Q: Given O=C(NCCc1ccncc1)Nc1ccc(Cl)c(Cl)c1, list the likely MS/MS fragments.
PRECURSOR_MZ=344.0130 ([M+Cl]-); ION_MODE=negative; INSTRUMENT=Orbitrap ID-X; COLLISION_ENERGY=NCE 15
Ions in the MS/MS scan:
| m/z | rel. int. |
|---|---|
| 41.9979 | 8 |
| 159.9724 | 8 |
| 202.9777 | 26 |
| 308.0362 | 100 |
| 344.0129 | 35 |
